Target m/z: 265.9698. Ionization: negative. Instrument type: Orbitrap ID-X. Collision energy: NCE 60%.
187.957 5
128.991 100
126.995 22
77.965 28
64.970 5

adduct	[M-H]-
neutral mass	266.9768
candidate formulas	C8H7ClFNO4S (+0.9 ppm), C12HF4NS (+1.8 ppm), C7H5ClF2N3O2P (-2.0 ppm), C9H3ClFN5S (-4.1 ppm), C5H5ClF3NO6 (+5.0 ppm); 18 CHNOPSFCl formulas within 5 ppm
formula	C8H7ClFNO4S
fragments	187.957 C6H3ClNO2S-, 128.991 C6H3ClF-, 77.965 NO2S-
rdbe	5
smiles	O=C(O)CNS(=O)(=O)c1cc(Cl)ccc1F
